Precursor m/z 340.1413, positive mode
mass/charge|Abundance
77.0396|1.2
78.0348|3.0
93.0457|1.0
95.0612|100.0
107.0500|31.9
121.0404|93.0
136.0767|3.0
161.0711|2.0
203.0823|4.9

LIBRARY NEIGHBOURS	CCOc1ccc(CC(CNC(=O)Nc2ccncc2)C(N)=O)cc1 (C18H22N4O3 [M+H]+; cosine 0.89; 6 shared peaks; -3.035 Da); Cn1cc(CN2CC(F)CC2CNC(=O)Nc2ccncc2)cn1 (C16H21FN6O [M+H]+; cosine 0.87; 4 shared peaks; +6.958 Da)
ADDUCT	[M+H]+
NEUTRAL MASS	339.1331
FORMULA	C17H17N5O3
FRAGMENTS	203.0823 C11H11N2O2+; 121.0404 C6H5N2O+; 107.0500 C7H7O+; 95.0612 C5H7N2+; 78.0348 C5H4N+
SMILES	COc1ccccc1C(NC(=O)Nc1ccncc1)c1noc(C)n1
NAME	3-[(2-methoxyphenyl)(5-methyl-1,2,4-oxadiazol-3-yl)methyl]-1-(pyridin-4-yl)urea
INSTRUMENT	Bruker timsTOF Pro 2
COLLISION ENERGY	40 eV
CCS	184.0
